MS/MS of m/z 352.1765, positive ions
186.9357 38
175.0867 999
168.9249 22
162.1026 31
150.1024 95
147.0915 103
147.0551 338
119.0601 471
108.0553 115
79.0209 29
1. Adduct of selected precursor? [M+H]+
2. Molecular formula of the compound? C19H21N5O2
3. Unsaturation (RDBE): 12
4. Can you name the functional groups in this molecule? amide; benzene ring; imidazole; pyrimidine
5. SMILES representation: CCn1c(=O)n(CC(=O)Nc2cnc(CC3CC3)nc2)c2ccccc21
6. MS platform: Orbitrap ID-X
7. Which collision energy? NCE 60%
